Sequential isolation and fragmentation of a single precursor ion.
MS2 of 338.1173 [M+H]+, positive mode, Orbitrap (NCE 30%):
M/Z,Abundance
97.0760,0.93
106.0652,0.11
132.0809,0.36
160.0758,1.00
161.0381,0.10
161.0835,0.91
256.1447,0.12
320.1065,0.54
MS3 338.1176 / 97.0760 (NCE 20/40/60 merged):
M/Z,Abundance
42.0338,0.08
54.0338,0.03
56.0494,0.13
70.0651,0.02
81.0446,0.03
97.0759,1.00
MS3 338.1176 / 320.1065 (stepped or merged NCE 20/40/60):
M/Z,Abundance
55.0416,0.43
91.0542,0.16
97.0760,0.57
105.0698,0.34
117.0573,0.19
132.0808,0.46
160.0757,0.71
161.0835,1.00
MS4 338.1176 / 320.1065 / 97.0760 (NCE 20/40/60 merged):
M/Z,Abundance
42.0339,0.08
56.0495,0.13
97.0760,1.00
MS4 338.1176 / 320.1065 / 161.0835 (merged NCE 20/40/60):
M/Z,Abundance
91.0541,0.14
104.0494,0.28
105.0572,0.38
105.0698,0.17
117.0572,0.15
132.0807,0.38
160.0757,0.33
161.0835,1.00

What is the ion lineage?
C15H20N3O4S+, minus C10H11NO4S gives C5H9N2+
C15H20N3O4S+, minus H2O gives C15H18N3O3S+, minus C10H9NO3S gives C5H9N2+
C15H20N3O4S+, minus H2O gives C15H18N3O3S+, minus C5H7N2O2S gives C10H11NO+
Which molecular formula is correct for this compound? C15H19N3O4S
Predicted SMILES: Cc1cnn(C)c1S(=O)(=O)Nc1ccc(CCCC(=O)O)cc1
